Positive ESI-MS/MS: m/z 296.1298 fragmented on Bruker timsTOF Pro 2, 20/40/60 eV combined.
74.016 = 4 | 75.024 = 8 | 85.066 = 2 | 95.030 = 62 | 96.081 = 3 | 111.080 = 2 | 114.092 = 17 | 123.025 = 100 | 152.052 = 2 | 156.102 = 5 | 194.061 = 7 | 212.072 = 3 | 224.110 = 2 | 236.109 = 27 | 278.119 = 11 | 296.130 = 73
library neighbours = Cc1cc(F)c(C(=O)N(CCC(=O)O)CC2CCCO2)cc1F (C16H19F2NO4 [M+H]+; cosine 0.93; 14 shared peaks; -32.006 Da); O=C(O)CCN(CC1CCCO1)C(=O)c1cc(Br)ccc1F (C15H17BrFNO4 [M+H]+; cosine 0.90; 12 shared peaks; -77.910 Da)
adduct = [M+H]+
candidate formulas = C15H18FNO4 (+1.8 ppm), C12H23Cl2N3O (+2.4 ppm), C13H20F3NOS (+2.6 ppm), C10H18F5NO3 (+6.2 ppm); 26 CHNOPSFCl formulas within 10 ppm
formula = C15H18FNO4
smiles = O=C(O)CCN(CC1CCCO1)C(=O)c1cccc(F)c1
